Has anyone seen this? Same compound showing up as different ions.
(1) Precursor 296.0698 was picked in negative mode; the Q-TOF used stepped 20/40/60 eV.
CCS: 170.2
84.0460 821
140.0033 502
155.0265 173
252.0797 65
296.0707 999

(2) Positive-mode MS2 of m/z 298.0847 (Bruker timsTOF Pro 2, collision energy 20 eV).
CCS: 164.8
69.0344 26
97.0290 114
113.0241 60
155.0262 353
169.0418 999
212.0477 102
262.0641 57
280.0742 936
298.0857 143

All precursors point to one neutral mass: 297.0771 from 296.0698 as [M-H]-, 297.0774 from 298.0847 as [M+H]+.
Molecular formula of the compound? C14H16ClNO4
Exercise: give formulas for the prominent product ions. from the [M+H]+ precursor, 280.0742 C14H15ClNO3+, 212.0477 C10H11ClNO2+, 169.0418 C9H10ClO+, 155.0262 C8H8ClO+, 97.0290 C5H5O2+
Which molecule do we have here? 1-{[2-(2-chloro-4-methoxyphenyl)ethyl]carbamoyl}cyclopropane-1-carboxylic acid
Translate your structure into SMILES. COc1ccc(CCNC(=O)C2(C(=O)O)CC2)c(Cl)c1
